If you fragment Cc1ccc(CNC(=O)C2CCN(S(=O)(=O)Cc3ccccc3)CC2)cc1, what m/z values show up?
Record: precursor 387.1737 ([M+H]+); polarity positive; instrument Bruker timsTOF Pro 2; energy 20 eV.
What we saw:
M/Z: 261.106; 323.212; 91.055; 112.022; 105.070; 202.123; 231.150; 279.117; 217.134; 195.118
I: 100; 90; 70; 56; 38; 29; 27; 19; 8; 7
ann: C14H17N2OS+; -; C7H7+; C5H6NS+; C8H9+; C13H16NO+; C14H19N2O+; C14H19N2O2S+; C13H17N2O+; -
Collision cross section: 192.8
